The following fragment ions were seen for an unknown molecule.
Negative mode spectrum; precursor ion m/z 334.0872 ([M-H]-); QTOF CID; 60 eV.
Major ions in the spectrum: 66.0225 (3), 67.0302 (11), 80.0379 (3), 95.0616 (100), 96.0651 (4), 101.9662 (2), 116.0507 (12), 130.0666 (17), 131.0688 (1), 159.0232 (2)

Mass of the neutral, [M-H]- basis: 334.0872 + 1.0073 = 335.0945 Da
Elemental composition C15H17N3O4S (+1.5 ppm, RDBE 9), picked from 75 formulas within 10 ppm.
Top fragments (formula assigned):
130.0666 C9H8N-, loss of C6H8N2O4S
116.0507 C8H6N-, loss of C7H10N2O4S
95.0616 C5H7N2-, loss of C10H9NO4S
67.0302 C3H3N2-, loss of C12H13NO4S
66.0225 C3H2N2-, loss of C12H14NO4S
Rough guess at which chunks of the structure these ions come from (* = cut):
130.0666 *CC1CN(*)c2ccccc21
116.0507 *C1CN(*)c2ccccc21
95.0616 *c1cnn(CC)c1
67.0302 *c1cnn(*)c1
Match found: C15H17N3O4S / CCn1cc(S(=O)(=O)N2CC(CC(=O)O)c3ccccc32)cn1
